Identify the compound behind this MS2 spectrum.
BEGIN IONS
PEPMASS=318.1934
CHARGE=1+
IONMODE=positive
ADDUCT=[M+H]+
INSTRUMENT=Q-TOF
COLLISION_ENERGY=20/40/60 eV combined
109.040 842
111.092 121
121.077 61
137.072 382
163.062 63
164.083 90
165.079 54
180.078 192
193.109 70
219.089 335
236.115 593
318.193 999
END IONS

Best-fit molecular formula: C16H23N5O2. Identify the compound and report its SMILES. CCn1nc(C)cc1-c1nc(CC(=O)NC2CCCCC2)no1.
